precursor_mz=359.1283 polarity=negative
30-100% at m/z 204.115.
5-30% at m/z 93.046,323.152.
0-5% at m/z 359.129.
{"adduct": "[M+Cl]-", "formula": "C18H20N4O2", "precursor_ion": "C18H20ClN4O2-", "fragments": "323.152 C18H19N4O2-, 204.115 C11H14N3O-, 93.046 C5H5N2-", "neutral_losses": "ClH (hydrogen chloride) to 323.152", "rdbe": "11", "smiles": "O=C(Nc1cccnc1)C1CCCN(C(=O)Nc2ccccc2)C1", "instrument": "Bruker timsTOF Pro 2", "collision_energy": "stepped 20/40/60 eV", "ccs": "257.6"}
